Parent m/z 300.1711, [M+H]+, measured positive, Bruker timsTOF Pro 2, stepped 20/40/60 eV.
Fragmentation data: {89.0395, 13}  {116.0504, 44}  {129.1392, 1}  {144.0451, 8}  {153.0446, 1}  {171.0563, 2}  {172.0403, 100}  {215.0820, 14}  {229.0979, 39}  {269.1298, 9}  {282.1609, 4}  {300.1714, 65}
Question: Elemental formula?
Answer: C17H21N3O2
Question: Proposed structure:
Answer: CN1CCN(C(=O)c2cccc3ccc(O)nc23)CC1(C)C
